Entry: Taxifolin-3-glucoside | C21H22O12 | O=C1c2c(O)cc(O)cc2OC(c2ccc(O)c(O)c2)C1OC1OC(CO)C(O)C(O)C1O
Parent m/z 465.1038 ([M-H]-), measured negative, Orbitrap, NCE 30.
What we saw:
107.0140 2 C6H3O2-
125.0246 7 C6H5O3-
151.0037 100 C7H3O4-
151.0401 13 C8H7O3-
178.9986 6 C8H3O5-
180.0064 2 C8H4O5-
285.0392 47 C15H9O6-
313.0915 3 C14H17O8-
339.0701 2
